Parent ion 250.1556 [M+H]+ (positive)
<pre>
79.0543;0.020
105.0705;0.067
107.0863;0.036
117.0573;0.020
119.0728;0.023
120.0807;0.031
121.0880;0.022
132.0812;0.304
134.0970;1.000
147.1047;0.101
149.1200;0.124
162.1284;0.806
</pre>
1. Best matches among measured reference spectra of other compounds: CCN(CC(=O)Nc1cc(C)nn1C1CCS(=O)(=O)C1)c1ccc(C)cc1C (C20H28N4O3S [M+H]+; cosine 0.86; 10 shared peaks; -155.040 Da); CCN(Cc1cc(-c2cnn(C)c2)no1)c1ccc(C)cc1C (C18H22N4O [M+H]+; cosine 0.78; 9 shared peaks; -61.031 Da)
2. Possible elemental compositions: C10H20FN3O3 (-2.2 ppm), C13H19N3O2 (+2.4 ppm), C11H24NO3P (-4.2 ppm), C12H24ClNO2 (-4.9 ppm), C8H20ClN7 (+5.8 ppm)
3. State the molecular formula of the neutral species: C13H19N3O2
4. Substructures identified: amide, imide, aniline nitrogen, urea, benzene ring
5. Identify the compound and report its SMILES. C(C)N(CC(=O)NC(N)=O)c1ccc(C)cc1C
6. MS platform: Bruker timsTOF Pro 2
7. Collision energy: 40 eV
8. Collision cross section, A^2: 158.0
